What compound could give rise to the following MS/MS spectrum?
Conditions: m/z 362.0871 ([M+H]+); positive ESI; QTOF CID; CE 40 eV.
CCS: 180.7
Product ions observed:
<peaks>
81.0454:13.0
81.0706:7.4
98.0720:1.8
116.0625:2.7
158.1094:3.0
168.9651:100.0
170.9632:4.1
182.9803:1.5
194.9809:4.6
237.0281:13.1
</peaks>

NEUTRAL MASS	361.0790
PRECURSOR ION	C17H21BrN3O+
FRAGMENTS	237.0281 C12H14Br+; 168.9651 C7H6Br+; 81.0454 C4H5N2+
FORMULA	C17H20BrN3O
RDBE	9
GROUPS	amide, benzene ring, imidazole, aryl bromide
SMILES	O=C(NCc1ncc[nH]1)C1(c2cccc(Br)c2)CCCCC1
